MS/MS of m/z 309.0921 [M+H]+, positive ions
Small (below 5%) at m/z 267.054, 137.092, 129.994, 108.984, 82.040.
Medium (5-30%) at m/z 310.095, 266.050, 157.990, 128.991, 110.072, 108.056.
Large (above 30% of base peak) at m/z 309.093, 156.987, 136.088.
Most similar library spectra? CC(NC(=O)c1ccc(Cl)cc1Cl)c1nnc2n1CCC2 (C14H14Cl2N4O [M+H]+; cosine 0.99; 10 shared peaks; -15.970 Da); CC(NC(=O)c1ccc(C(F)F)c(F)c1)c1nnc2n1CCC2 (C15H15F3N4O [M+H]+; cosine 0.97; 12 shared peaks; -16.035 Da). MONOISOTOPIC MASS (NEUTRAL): 308.0840. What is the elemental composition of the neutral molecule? C14H14ClFN4O. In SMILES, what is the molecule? CC(NC(=O)c1ccc(F)cc1Cl)c1nnc2n1CCC2. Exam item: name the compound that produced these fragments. 2-chloro-4-fluoro-N-(1-{5H,6H,7H-pyrrolo[2,1-c][1,2,4]triazol-3-yl}ethyl)benzamide. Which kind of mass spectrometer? Bruker timsTOF Pro 2. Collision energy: stepped 20/40/60 eV. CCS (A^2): 169.1.
